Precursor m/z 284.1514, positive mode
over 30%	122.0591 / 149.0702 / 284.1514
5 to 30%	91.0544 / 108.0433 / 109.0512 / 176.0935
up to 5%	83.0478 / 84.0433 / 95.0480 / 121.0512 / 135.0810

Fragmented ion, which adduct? [M+H]+. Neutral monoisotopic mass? 283.1433. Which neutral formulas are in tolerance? C12H26FNOS2 (+0.5 ppm), C15H17N5O (+2.9 ppm), C11H22FNO6 (+3.6 ppm); 17 CHNOPSFCl formulas within 10 ppm. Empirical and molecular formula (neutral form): C15H17N5O. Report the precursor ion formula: C15H18N5O+. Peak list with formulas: 176.0935 C8H10N5+, 121.0512 C5H5N4+, 91.0544 C7H7+. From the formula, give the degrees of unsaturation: 10. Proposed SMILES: Cc1ccc(OCCNc2cc(C)nc3ncnn23)cc1. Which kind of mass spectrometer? Bruker timsTOF Pro 2. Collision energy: 20/40/60 eV combined. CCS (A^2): 168.1.
